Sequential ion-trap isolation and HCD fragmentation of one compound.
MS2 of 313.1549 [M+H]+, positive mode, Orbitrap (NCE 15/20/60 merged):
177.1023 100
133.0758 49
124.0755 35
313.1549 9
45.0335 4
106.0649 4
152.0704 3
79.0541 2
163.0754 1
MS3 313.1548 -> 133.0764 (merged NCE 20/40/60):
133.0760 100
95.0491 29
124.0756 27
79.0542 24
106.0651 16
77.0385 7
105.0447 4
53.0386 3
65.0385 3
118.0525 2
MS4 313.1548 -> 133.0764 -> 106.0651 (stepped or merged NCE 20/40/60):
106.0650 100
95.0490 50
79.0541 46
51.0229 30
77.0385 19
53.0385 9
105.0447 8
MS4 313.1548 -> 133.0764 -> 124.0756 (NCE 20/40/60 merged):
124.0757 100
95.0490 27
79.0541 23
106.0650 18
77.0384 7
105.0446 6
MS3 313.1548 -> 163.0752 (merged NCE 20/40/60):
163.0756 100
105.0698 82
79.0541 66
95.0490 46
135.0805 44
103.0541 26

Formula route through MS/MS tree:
C18H21N2O3+ -(C10H12O3)-> C8H9N2+ -(CHN)-> C7H8N+
C18H21N2O3+ -(C8H10N2O)-> C10H11O2+
Q: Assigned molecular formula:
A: C18H20N2O3
Q: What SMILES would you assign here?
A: COc1ccc2c(c1)OCCN(C(=O)c1ncc(C)cc1C)C2
